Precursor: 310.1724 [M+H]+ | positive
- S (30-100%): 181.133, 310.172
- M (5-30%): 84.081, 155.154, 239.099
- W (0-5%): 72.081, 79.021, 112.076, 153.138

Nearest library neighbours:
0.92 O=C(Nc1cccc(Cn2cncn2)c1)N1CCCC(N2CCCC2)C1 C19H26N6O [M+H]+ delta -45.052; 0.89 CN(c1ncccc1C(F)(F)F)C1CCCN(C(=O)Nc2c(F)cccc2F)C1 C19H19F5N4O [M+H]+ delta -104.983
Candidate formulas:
C16H21F2N3O (-0.5 ppm), C10H23N5O6 (+0.9 ppm), C19H20FN3 (+3.2 ppm), C12H28N3O2PS (+3.7 ppm), C9H18F3N9 (+4.5 ppm); 11 CHNOPSFCl formulas within 5 ppm
Neutral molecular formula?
C16H21F2N3O
Interpreted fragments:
239.099 C12H13F2N2O+, 181.133 C10H17N2O+, 84.081 C5H10N+
Proposed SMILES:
O=C(Nc1cc(F)ccc1F)N1CCCC(N2CCCC2)C1
Instrument:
Orbitrap ID-X
Collision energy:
20% (normalized)
